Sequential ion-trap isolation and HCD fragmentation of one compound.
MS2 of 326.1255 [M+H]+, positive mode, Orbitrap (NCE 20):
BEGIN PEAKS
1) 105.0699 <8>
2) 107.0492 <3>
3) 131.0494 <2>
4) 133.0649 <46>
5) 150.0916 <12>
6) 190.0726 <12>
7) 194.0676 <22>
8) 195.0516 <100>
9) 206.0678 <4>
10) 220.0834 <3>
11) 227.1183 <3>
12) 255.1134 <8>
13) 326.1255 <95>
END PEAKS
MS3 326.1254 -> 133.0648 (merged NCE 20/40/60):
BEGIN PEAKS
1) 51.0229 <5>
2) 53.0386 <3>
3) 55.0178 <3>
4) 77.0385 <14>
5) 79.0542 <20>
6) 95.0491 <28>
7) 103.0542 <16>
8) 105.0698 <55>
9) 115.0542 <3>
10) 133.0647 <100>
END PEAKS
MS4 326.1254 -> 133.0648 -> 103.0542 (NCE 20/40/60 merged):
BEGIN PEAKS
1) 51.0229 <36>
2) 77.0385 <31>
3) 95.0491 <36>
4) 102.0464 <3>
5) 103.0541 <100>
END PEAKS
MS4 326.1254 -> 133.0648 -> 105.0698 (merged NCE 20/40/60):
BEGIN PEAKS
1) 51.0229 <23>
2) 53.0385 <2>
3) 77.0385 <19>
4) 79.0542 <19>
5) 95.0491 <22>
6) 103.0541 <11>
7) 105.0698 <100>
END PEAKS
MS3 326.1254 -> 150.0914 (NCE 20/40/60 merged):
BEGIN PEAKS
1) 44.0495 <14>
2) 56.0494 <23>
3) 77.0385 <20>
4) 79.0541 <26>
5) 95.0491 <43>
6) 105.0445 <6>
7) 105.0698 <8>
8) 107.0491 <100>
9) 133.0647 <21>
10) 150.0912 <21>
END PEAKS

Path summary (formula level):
C16H16N5O3+ -(C7H7N5O2)-> C9H9O+ -(CH2O)-> C8H7+
C16H16N5O3+ -(C7H7N5O2)-> C9H9O+ -(CO)-> C8H9+
C16H16N5O3+ -(C7H4N4O2)-> C9H12NO+
FORMULA	C16H15N5O3
SMILES	c12ncn(C)c(=O)c1n[nH]c2C(=O)N1CC(Oc2ccccc2)C1
